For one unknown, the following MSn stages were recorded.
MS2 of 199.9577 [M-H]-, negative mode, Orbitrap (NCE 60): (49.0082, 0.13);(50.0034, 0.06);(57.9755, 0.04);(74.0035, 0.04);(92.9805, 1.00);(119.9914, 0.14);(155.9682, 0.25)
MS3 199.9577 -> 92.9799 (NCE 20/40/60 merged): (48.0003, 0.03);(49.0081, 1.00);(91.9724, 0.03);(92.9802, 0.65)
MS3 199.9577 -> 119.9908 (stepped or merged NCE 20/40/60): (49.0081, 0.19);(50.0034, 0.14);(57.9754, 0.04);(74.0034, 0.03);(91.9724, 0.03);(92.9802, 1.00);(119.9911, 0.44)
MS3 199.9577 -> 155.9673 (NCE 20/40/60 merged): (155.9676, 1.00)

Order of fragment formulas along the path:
C7H3ClNO2S- -(CHClO2)-> C6H2NS-
C7H3ClNO2S- -(CO2)-> C6H3ClNS-
Q: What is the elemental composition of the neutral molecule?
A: C7H4ClNO2S
Q: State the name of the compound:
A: 2-Chloro-6H-thieno[2,3-b]pyrrole-5-carboxylic acid
Q: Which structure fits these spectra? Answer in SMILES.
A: OC(=O)c1cc2cc(Cl)sc2[nH]1
